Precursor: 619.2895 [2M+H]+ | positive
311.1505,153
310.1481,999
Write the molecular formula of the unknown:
C16H23NO3S
Precursor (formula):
C32H47N2O6S2+
Exercise: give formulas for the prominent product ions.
310.1481 C16H24NO3S+
Instrument:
Bruker timsTOF Pro 2
Collision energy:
20 eV
Collision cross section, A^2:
243.8
